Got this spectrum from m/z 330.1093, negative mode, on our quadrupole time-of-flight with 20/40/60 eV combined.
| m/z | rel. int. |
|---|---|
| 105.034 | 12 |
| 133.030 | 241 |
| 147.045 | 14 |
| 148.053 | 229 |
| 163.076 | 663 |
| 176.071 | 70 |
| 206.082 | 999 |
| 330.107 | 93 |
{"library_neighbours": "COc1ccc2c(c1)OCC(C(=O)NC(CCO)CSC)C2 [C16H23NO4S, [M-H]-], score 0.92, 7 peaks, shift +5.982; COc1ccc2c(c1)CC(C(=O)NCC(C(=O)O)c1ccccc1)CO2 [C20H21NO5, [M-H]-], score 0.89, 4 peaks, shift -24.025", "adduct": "[M-H]-", "candidate_formulas": "C14H19F2N3O2S (-0.1 ppm), C16H17N3O5 (-0.7 ppm), C11H26ClN3O2S2 (+3.3 ppm), C10H19F2N3O7 (-7.6 ppm), C18H19FNO2P (+8.6 ppm); 58 CHNOPSFCl formulas within 10 ppm", "formula": "C16H17N3O5", "precursor_ion": "C16H16N3O5-", "groups": "carboxylic acid; amide; methoxy; benzene ring; pyrazole", "smiles": "COc1ccc2c(c1)OCC(C(=O)Nc1ccn(CC(=O)O)n1)C2"}
